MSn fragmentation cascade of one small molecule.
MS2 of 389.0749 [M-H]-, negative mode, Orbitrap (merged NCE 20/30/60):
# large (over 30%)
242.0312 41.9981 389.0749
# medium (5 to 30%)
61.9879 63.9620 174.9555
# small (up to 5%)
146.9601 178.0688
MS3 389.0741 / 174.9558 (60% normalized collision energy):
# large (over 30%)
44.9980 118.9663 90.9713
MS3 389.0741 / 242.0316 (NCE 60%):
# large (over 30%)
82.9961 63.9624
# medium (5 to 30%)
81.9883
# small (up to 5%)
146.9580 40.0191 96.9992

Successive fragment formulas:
C17H17N4O3S2-, minus C7H5N3O gives C10H12NO2S2-
Q: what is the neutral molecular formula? C17H18N4O3S2
Report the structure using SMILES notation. O=S(=O)(NC1(c2nc(-c3cccnc3)no2)CCCCC1)c1cccs1
